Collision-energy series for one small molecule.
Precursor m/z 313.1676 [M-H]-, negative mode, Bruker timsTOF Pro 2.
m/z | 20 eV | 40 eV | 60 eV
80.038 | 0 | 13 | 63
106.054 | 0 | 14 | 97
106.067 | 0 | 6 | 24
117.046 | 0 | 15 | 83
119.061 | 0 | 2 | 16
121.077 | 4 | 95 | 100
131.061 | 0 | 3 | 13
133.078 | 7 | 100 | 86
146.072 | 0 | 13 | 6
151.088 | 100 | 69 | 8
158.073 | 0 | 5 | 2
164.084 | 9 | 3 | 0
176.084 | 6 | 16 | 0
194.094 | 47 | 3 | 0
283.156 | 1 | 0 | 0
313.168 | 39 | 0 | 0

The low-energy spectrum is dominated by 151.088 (C8H11N2O-), the high-energy spectrum by 121.077 (C7H9N2-).
Deduce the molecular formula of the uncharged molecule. C17H22N4O2
Structure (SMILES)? C1CCOC(c2ncc[nH]2)C1C(=O)NCCc1ncccc1C
